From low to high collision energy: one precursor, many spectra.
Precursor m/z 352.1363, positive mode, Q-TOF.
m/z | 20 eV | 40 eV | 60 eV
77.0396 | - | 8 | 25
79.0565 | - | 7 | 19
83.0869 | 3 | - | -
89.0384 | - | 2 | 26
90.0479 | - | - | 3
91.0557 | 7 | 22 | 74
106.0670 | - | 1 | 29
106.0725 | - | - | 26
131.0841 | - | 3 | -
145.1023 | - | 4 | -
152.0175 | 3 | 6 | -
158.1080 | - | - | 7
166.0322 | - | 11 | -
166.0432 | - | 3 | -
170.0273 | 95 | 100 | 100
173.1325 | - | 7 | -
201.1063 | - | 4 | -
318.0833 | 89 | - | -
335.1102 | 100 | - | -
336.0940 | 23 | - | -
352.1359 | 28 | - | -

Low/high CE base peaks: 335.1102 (C13H23N2O4S2+) / 170.0273 (C7H8NO2S+).
- So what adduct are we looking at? [M+NH4]+
- For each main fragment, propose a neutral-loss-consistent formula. 335.1102 C13H23N2O4S2+; 318.0833 C13H20NO4S2+; 170.0273 C7H8NO2S+; 166.0322 C8H8NOS+; 106.0670 C4H12NS+; 91.0557 C7H7+; 89.0384 C7H5+; 77.0396 C6H5+
- Anyone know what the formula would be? C13H22N2O4S2
- Structure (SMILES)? CC(C)(C)CCS(=O)(=O)NCc1cccc(S(N)(=O)=O)c1
